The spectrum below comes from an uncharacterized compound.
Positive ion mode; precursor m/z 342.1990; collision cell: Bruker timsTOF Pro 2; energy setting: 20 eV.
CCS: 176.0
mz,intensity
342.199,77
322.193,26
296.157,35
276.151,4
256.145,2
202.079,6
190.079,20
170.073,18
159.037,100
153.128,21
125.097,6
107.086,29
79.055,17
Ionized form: [M+H]+
Assigned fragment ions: 322.193 C17H25FN3O2+; 296.157 C15H20F2N3O+; 159.037 C6H5F2N2O+
Neutral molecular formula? C17H25F2N3O2
RDBE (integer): 6
Top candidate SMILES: CCOC1CC(N(C)C(=O)c2cnn(C)c2C(F)F)C12CCCC2
